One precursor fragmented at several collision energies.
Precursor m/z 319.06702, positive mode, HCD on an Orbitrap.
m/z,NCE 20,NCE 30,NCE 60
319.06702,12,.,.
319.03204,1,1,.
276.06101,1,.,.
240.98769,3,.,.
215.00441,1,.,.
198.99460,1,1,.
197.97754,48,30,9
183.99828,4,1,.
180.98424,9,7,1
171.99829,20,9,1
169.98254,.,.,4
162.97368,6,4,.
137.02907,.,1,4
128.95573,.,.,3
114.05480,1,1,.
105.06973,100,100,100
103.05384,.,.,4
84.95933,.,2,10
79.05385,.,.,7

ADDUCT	[M+H]+
FORMULA	C16H15ClN2OS
SMILES	c1cc(C)ccc1CNC(=O)c1cc2sc(Cl)cc2n1C
NAME	GNF-Pf-3298
